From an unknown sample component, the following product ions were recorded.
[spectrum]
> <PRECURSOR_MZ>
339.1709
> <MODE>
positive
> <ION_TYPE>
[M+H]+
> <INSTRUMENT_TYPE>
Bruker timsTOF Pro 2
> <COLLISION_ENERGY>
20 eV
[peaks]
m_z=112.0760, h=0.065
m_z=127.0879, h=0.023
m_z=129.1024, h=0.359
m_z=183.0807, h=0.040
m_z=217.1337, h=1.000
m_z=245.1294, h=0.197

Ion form [M+H]+; neutral M computed as 339.1709 - 1.0073 = 338.1636.
44 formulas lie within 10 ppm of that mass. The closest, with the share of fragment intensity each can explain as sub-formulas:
C13H22N8OS -0.3 ppm, 99%
C20H22N2O3 +1.7 ppm, 99%
C10H20F2N8O3 +2.9 ppm, 99%
Parsimony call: C20H22N2O3 (+1.7 ppm, RDBE 11) beats C13H22N8OS, which covers the fragments equally but needs more heteroatom kinds.
How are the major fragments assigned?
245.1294 C14H17N2O2+, loss of C6H6O
217.1337 C13H17N2O+, loss of C7H6O2
183.0807 C13H11O+, loss of C7H12N2O2
129.1024 C6H13N2O+, loss of C14H10O2
112.0760 C6H10NO+, loss of C14H13NO2
Record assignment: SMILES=NC(=O)C1CCCN(C(=O)C(Oc2ccccc2)c2ccccc2)C1; formula=C20H22N2O3
